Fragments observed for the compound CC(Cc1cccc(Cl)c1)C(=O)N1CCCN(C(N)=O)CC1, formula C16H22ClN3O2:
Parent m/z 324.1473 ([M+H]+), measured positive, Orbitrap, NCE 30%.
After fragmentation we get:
moz <- c(58.065, 99.092, 101.107, 125.015, 127.086, 144.113, 153.046, 238.099, 279.126, 281.142, 307.121)
intensity <- c(2, 3, 100, 19, 52, 7, 41, 5, 2, 9, 25)
label <- c("C3H8N+", "C5H11N2+", "C5H13N2+", "C7H6Cl+", "C6H11N2O+", "C6H14N3O+", "C9H10Cl+", "C13H17ClNO+", "C15H20ClN2O+", "C15H22ClN2O+", "C16H20ClN2O2+")
